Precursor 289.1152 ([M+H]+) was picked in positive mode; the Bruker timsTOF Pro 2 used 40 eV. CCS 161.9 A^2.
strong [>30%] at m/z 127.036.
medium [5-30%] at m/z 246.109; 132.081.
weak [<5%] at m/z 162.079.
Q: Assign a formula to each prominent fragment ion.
246.109 C15H14F2N+, 132.081 C9H10N+, 127.036 C7H5F2+
Neutral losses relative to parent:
CHNO (isocyanic acid) to 246.109
Give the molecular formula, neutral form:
C16H14F2N2O
Contained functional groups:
lactam, aniline nitrogen, benzene ring, aryl fluoride
Putative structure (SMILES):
O=C1NCCc2ccc(NCc3c(F)cccc3F)cc21
